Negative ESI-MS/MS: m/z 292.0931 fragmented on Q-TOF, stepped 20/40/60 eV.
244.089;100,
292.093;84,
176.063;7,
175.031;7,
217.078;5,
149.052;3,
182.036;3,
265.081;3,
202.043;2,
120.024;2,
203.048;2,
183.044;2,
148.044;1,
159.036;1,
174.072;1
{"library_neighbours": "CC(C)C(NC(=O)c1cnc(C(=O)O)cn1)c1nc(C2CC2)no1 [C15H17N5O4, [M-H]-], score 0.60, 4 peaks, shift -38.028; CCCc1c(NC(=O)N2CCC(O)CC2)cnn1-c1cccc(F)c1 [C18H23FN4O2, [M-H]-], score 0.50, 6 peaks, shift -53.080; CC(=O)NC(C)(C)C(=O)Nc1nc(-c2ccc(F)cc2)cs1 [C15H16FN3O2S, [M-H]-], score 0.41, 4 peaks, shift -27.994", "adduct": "[M-H]-", "candidate_formulas": "C14H16FN3OS (+1.9 ppm), C8H19Cl2F2N5 (+6.2 ppm), C9H16F5N3S (+6.4 ppm), C9H11N9O3 (+6.5 ppm), C14H11N7O (-7.3 ppm); 35 CHNOPSFCl formulas within 10 ppm", "formula": "C14H16FN3OS", "precursor_ion": "C14H15FN3OS-", "name": "N-[1-(2-fluorophenyl)-1H-pyrazol-4-yl]-3-(methylsulfanyl)butanamide", "smiles": "CSC(C)CC(=O)Nc1cnn(-c2ccccc2F)c1"}
